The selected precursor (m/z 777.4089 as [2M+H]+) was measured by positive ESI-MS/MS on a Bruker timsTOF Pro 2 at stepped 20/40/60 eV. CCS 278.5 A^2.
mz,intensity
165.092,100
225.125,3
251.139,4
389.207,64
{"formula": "C21H28N2O5", "name": "1,3-bis[1-(3,4-dimethoxyphenyl)ethyl]urea", "smiles": "COc1ccc(C(C)NC(=O)NC(C)c2ccc(OC)c(OC)c2)cc1OC"}
